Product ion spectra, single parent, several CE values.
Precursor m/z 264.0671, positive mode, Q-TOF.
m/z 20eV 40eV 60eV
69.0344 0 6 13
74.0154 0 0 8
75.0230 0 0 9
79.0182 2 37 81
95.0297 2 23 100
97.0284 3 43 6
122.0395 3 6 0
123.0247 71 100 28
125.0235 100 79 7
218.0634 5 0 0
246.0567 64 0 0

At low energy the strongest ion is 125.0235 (C6H5O3+), but at high energy 95.0297 (C6H4F+) outgrows it.
1. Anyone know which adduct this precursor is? [M+H]+
2. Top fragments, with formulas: 246.0567 C13H9FNO3+; 125.0235 C6H5O3+; 123.0247 C7H4FO+; 97.0284 C5H5O2+; 95.0297 C6H4F+; 79.0182 C5H3O+; 69.0344 C4H5O+
3. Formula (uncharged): C13H10FNO4
4. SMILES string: o1c(CNC(=O)c2ccc(F)cc2)ccc1C(=O)O
